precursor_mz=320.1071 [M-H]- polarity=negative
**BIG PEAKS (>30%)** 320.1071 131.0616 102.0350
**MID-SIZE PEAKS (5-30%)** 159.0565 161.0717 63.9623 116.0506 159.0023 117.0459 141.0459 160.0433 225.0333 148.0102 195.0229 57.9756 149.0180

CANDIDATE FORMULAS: C15H19N3O3S (-1.0 ppm), C13H13F2N7O (-1.8 ppm), C12H17F2N3O5 (+2.3 ppm), C15H17ClFN5 (-4.0 ppm); 28 CHNOPSFCl formulas within 5 ppm
FORMULA: C15H19N3O3S
PRECURSOR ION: C15H18N3O3S-
FRAGMENTS: 159.0565 C9H7N2O-, 131.0616 C8H7N2-, 102.0350 C7H4N-
SMILES: S(=O)(=O)(c1ccc(C#N)cc1NCCO)N1CCCC2CC21
INSTRUMENT: Orbitrap ID-X, MSn scans merged into one pseudo-MS2
COLLISION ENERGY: NCE 20/30/40/60 merged
